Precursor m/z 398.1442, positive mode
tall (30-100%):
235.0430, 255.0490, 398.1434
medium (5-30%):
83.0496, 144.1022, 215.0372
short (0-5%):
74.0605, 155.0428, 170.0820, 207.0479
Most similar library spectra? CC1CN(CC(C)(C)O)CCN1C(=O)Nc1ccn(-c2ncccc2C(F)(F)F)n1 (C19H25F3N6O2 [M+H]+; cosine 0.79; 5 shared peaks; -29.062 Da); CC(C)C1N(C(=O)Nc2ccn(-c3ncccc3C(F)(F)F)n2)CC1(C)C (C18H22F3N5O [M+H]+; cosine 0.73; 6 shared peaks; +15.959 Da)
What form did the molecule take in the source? [M+H]+
Candidate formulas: C18H22F2N3O3P (+0.6 ppm), C10H25ClFN5O8 (-1.6 ppm), C17H18F3N5O3 (+1.9 ppm), C22H21ClFN3O (+3.0 ppm); 127 CHNOPSFCl formulas within 10 ppm
Which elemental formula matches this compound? C17H18F3N5O3
Which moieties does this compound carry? urea, pyridine, morpholine, pyrazole, trifluoromethyl
Structure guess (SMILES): O=C(Nc1ccn(-c2ncccc2C(F)(F)F)n1)N1CCOC2(CCOC2)C1
Compound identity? N-{1-[3-(trifluoromethyl)pyridin-2-yl]-1H-pyrazol-3-yl}-2,6-dioxa-9-azaspiro[4.5]decane-9-carboxamide
Instrument: Bruker timsTOF Pro 2
Which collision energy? stepped 20/40/60 eV
CCS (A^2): 187.6
